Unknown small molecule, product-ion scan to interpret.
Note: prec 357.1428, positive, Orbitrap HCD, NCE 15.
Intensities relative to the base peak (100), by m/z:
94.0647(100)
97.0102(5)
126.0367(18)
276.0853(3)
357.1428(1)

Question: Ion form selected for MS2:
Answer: [M+H]+
Question: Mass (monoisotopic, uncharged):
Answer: 356.1359
Question: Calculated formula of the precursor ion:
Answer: C20H22FN2OS+
Question: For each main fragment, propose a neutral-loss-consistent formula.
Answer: 126.0367 C6H8NS+, 97.0102 C5H5S+, 94.0647 C6H8N+
Question: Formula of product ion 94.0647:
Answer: C6H8N+
Question: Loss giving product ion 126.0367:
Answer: C14H14FNO
Question: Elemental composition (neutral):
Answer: C20H21FN2OS
Question: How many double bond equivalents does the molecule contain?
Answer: 11
Question: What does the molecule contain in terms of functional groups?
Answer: amide, benzene ring, thiophene, aryl fluoride
Question: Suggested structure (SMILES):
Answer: Cn1cccc1CN(Cc1cccs1)C(=O)CCc1ccccc1F
